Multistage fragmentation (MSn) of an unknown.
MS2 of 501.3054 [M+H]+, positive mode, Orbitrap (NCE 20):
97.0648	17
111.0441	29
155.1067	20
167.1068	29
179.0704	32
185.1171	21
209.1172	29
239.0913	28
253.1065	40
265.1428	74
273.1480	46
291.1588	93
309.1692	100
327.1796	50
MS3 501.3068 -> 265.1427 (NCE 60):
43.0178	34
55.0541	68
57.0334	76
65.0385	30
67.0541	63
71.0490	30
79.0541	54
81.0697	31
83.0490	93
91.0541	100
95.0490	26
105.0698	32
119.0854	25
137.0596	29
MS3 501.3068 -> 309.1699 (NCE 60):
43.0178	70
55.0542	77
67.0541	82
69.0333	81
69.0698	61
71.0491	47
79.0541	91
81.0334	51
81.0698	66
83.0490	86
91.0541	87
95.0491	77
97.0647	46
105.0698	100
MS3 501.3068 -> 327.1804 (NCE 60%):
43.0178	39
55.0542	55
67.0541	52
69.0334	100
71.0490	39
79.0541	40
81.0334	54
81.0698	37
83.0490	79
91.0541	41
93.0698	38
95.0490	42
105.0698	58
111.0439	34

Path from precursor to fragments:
C26H45O9+ -(C11H24O5)-> C15H21O4+
C26H45O9+ -(C9H20O4)-> C17H25O5+
C26H45O9+ -(C9H18O3)-> C17H27O6+
Q: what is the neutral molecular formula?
C26H44O9
Which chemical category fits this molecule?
Lipids and lipid-like molecules > Fatty Acyls > Fatty acids and conjugates
Biosynthetic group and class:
Polyketides > Linear polyketides
Q: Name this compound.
Mupirocin
2D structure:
CC(=CC(=O)OCCCCCCCCC(=O)O)CC1OCC(CC2OC2C(C)C(C)O)C(O)C1O
Producer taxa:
Pseudomonas fluorescens
